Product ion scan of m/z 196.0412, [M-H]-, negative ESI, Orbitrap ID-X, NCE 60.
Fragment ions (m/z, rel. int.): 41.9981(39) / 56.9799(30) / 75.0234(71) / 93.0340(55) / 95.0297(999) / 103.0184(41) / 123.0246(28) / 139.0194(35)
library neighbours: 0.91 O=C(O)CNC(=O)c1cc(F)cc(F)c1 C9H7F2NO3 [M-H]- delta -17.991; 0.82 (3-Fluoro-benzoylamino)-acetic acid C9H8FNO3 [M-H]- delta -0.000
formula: C9H8FNO3
diagnostic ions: 41.9981 = cyanate
smiles: O=C(O)CNC(=O)c1ccc(F)cc1
name: p-Fluorohippuric acid
